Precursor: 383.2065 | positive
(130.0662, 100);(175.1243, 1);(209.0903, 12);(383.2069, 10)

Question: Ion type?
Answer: [M+H]+
Question: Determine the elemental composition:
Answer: C19H25F3N4O
Question: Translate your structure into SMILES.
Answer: CCN(Cc1ccc2[nH]ccc2c1)C(=O)NC1CCN(CC(F)(F)F)CC1
Question: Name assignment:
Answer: 3-ethyl-3-[(1H-indol-5-yl)methyl]-1-[1-(2,2,2-trifluoroethyl)piperidin-4-yl]urea
Question: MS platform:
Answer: Bruker timsTOF Pro 2
Question: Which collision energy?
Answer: 20 eV
Question: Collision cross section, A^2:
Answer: 186.7
